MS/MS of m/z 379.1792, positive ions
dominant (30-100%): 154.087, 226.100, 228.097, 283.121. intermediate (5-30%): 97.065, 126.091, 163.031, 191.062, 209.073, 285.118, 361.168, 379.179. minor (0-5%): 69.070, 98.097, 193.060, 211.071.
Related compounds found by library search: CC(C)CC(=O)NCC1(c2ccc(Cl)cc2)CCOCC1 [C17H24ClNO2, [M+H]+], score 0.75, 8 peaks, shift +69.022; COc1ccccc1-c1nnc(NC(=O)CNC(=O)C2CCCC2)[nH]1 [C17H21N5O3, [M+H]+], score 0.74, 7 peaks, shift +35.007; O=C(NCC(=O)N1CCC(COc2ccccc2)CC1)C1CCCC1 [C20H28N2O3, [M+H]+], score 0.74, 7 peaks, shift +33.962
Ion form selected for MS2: [M+H]+
What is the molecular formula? C20H27ClN2O3
Write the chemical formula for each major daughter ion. 283.121 C14H20ClN2O2+, 226.100 C12H17ClNO+, 154.087 C8H12NO2+
What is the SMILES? O=C(CNC(=O)C1CCCC1)NCC1(c2ccc(Cl)cc2)CCOCC1
Instrument: Bruker timsTOF Pro 2
Which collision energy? 20 eV
Collision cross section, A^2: 195.4
